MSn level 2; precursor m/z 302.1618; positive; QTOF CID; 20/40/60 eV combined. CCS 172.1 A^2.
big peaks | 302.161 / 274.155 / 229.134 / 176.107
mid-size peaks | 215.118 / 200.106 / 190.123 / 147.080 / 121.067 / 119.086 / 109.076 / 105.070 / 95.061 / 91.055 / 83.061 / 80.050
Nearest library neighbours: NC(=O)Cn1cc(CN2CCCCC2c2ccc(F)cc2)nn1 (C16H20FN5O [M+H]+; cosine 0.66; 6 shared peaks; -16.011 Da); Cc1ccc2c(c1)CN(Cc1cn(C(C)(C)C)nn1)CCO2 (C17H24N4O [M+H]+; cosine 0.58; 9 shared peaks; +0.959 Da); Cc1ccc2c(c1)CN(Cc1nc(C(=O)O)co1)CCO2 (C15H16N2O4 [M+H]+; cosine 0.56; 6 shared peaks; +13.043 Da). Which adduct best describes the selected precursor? [M+H]+. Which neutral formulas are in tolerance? C10H22F3N5S (-0.9 ppm), C15H19N5O2 (+2.2 ppm), C10H20ClN9 (+5.0 ppm), C14H23NO6 (+6.6 ppm); 22 CHNOPSFCl formulas within 10 ppm. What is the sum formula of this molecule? C15H19N5O2. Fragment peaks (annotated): 176.107 C11H14NO+; 147.080 C10H11O+; 119.086 C9H11+. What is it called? 2-{4-[(7-methyl-2,3,4,5-tetrahydro-1,4-benzoxazepin-4-yl)methyl]-1H-1,2,3-triazol-1-yl}acetamide. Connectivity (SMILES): Cc1ccc2c(c1)CN(Cc1cn(CC(N)=O)nn1)CCO2.
